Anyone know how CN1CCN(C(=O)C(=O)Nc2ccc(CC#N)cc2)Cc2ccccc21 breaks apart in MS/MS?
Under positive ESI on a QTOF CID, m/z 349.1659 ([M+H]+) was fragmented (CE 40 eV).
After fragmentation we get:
mz,intensity,formula
105.0704,7,C8H9+
118.0657,10,C8H8N+
120.0813,30,C8H10N+
130.0657,6,C9H8N+
131.0611,10,C8H7N2+
131.0735,34,C9H9N+
132.0816,31,C9H10N+
144.0816,8,C10H10N+
146.0844,18,C9H10N2+
146.0969,66,C10H12N+
161.1077,12,C10H13N2+
162.1152,16,C10H14N2+
173.1081,8,C11H13N2+
174.0796,21,C10H10N2O+
189.1032,100,C11H13N2O+
230.0938,10,C12H12N3O2+
